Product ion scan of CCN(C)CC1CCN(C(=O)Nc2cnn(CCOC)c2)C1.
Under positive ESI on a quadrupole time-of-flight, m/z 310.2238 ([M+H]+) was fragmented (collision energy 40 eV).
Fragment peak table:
(72.081, 100) C4H10N+ / (84.081, 26) C5H10N+ / (109.041, 5) C5H5N2O+ / (136.051, 33) C6H6N3O+ / (140.084, 5) C6H10N3O+ / (143.155, 10) C8H19N2+ / (168.077, 44) C7H10N3O2+ / (169.134, 34) C9H17N2O+
CCS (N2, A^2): 175.9
